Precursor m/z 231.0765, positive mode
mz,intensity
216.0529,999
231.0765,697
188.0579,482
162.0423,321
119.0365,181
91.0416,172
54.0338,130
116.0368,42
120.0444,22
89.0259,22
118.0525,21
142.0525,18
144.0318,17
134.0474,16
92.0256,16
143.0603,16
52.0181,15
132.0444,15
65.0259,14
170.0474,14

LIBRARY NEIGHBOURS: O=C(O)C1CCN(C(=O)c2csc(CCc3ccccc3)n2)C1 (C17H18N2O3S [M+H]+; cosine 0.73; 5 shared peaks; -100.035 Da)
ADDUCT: [M+H]+
FORMULA: C12H10N2O3
PRECURSOR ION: C12H11N2O3+
FRAGMENTS: 216.0529 C11H8N2O3+; 188.0579 C10H8N2O2+
SMILES: COc1ccccc1-c1ncc(C(=O)O)cn1
INSTRUMENT: Orbitrap ID-X, MSn scans merged into one pseudo-MS2
COLLISION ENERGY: stepped or merged NCE 20/40/45/60
